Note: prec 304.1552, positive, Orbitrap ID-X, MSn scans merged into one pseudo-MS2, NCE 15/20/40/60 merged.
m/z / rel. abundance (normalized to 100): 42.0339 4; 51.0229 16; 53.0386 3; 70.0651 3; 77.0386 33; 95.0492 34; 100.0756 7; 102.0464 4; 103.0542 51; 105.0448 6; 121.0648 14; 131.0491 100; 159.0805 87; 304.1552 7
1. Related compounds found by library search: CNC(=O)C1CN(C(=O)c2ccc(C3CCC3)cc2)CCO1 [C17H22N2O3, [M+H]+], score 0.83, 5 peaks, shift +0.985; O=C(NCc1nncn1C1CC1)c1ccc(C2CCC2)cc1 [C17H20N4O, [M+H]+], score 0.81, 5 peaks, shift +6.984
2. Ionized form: [M+H]+
3. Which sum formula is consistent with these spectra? C17H21NO4
4. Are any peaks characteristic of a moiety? 77.0386 = phenyl
5. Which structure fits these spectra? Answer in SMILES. C1COCCC1(NC(=O)c1ccc(C2CCC2)cc1)C(=O)O
